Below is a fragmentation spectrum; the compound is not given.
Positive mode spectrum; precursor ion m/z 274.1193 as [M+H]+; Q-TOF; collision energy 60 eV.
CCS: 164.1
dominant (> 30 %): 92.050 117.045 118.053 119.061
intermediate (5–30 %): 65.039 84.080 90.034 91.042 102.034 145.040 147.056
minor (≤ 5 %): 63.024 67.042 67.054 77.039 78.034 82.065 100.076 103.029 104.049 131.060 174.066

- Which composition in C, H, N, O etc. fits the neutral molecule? C14H15N3O3
- Predicted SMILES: O=C(O)C1CCCN(C(=O)c2c[nH]c3ncccc23)C1
